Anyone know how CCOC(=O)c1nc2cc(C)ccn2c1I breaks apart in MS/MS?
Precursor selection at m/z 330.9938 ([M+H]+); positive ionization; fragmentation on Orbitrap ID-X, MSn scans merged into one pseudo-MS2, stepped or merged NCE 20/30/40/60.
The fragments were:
103.0416, 22; 110.0600, 13; 129.0447, 14 [C8H5N2+]; 130.0525, 28 [C8H6N2+]; 256.9572, 36 [C8H6IN2+]; 284.9523, 23 [C9H6IN2O+]; 302.9626, 100 [C9H8IN2O2+]; 330.9938, 31 [C11H12IN2O2+]
